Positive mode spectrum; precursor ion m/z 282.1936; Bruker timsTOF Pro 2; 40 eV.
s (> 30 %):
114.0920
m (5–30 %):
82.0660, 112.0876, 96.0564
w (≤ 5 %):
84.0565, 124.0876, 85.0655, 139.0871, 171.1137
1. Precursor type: [M+H]+
2. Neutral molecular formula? C13H23N5O2
3. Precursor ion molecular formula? C13H24N5O2+
4. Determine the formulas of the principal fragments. 114.0920 C6H12NO+, 112.0876 C5H10N3+, 96.0564 C4H6N3+, 84.0565 C3H6N3+, 82.0660 C5H8N+
5. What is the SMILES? CCn1nnc(C)c1CN1CCCC1(COC)C(N)=O
